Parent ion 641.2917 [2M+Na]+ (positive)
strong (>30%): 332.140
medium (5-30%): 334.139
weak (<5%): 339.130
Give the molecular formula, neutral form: C15H23N3O2S
Assign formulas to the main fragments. 332.140 C15H23N3NaO2S+
Inferred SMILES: CC(CNC(=O)N1CCCC(CC(N)=O)C1)c1ccsc1
MS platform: Bruker timsTOF Pro 2
Energy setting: 20/40/60 eV combined
CCS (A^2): 245.1
